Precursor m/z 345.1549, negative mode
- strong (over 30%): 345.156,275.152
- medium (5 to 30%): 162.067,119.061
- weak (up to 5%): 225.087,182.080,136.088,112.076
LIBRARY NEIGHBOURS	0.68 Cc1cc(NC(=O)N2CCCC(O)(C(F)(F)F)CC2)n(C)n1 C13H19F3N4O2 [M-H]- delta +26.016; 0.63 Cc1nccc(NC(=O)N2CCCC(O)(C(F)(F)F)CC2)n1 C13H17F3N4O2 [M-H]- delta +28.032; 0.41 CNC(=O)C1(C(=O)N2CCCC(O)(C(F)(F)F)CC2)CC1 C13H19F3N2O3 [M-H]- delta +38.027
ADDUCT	[M-H]-
CANDIDATE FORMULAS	C15H21F3N4O2 (+1.5 ppm), C17H30O3S2 (-4.2 ppm), C15H24F2N4OS (-4.9 ppm), C12H22N6O6 (+6.0 ppm), C18H28F2S2 (+6.1 ppm); 59 CHNOPSFCl formulas within 10 ppm
FORMULA	C15H21F3N4O2
FRAGMENTS	275.152 C14H19N4O2-; 162.067 C8H8N3O-; 136.088 C7H10N3-; 119.061 C7H7N2-
RDBE	6
SMILES	O=C(NC1CCCc2cn[nH]c21)N1CCCC(O)(C(F)(F)F)CC1
INSTRUMENT	Bruker timsTOF Pro 2
COLLISION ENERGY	20 eV
CCS	172.1
